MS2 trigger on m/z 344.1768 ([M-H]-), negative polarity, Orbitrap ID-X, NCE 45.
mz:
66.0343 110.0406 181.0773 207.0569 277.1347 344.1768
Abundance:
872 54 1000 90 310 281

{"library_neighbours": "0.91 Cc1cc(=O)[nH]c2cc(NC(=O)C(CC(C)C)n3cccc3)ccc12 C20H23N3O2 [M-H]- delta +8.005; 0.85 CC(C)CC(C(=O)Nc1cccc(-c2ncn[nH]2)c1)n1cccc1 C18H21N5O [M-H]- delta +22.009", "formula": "C19H24FN3O2", "smiles": "CC(C)CC(C(=O)Nc1ccc(F)c(C(=O)N(C)C)c1)n1cccc1"}
